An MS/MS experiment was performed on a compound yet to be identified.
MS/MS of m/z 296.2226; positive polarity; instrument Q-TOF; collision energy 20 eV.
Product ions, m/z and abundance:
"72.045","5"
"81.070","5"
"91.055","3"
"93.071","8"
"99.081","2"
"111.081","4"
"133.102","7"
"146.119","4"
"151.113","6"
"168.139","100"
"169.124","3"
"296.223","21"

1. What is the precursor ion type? [M+H]+
2. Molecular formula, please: C17H29NO3
3. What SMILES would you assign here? O=C(NC1(CCO)CCOCC1)C1CC1C1CCCCC1
